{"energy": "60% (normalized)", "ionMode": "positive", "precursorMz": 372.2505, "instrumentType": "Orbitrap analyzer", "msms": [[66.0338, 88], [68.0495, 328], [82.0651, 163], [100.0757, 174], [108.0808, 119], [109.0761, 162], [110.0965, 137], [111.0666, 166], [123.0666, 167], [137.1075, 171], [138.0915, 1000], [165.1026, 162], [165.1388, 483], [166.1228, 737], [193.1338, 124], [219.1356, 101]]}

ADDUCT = [M+H]+
FORMULA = C19H29N7O
SMILES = Cc1cc(C)n(Cc2nnc(N3CCC(N4CCCCC4=O)CC3)n2C)n1
NAME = 1'-{5-[(3,5-dimethyl-1H-pyrazol-1-yl)methyl]-4-methyl-4H-1,2,4-triazol-3-yl}-[1,4'-bipiperidin]-2-one
